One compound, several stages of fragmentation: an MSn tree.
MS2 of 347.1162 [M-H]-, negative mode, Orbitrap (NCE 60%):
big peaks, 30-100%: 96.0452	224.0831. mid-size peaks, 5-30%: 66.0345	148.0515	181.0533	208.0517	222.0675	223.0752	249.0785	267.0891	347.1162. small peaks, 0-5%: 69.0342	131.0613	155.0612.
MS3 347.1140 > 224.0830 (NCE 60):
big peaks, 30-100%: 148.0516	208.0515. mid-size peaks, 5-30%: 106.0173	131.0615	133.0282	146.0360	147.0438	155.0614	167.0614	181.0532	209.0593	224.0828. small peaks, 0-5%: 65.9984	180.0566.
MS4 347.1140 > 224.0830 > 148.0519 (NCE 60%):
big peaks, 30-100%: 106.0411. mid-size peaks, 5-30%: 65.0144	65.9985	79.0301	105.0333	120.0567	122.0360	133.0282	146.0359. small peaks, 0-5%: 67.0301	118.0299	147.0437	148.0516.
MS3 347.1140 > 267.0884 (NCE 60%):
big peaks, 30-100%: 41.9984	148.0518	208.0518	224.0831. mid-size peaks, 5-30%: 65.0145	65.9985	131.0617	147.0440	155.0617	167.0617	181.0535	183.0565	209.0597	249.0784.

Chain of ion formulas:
C19H15N4O3- -(C6H5NO2)-> C13H10N3O- -(C6H4)-> C7H6N3O-
C19H15N4O3- -(C5H4O)-> C14H11N4O2-
formula	C19H16N4O3
smiles	Cc1nn(-c2ccccc2)c2[nH]cc(C(=O)NCc3ccco3)c(=O)c12
